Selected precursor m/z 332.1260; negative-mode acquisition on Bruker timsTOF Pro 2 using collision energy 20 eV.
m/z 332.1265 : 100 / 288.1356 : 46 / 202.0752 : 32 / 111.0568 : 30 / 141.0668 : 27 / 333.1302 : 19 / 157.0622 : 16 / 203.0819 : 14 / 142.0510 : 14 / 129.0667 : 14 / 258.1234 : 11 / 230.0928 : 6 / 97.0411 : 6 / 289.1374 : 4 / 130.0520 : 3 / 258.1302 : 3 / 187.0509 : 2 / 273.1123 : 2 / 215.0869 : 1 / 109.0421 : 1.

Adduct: [M-H]-
Formula: C16H19N3O5
Fragments: 288.1356 C15H18N3O3-; 258.1234 C14H16N3O2-; 230.0928 C12H12N3O2-; 202.0752 C11H10N2O2-; 142.0510 C6H8NO3-
Groups: carboxylic acid, methoxy, tertiary amine, benzene ring, morpholine
Smiles: c1(C)ccc(-c2noc(CN3CCOCC3C(=O)O)n2)cc1OC
